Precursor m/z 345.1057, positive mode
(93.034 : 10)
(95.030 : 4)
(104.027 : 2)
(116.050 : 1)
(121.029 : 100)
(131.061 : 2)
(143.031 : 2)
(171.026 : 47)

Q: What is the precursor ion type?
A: [M+H]+
Q: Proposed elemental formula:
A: C18H14F2N2O3
Q: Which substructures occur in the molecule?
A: amide, benzene ring
Q: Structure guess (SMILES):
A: Cc1ncc(-c2ccc(NC(=O)c3ccc(OC(F)F)cc3)cc2)o1
Q: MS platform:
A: Bruker timsTOF Pro 2
Q: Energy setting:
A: 60 eV
Q: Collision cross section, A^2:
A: 191.7
